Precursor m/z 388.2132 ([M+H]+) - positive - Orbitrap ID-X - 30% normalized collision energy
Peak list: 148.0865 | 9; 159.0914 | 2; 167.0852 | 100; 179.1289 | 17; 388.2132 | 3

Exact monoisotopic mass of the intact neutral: 387.2059. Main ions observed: 179.1289 C9H15N4+; 167.0852 C13H11+; 148.0865 C8H10N3+. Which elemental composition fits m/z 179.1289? C9H15N4+. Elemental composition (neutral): C23H25N5O. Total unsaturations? 14. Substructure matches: urea, benzene ring. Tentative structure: c1(C(NC(=O)N(C)C2CN(c3ccc(C)nn3)C2)c2ccccc2)ccccc1.
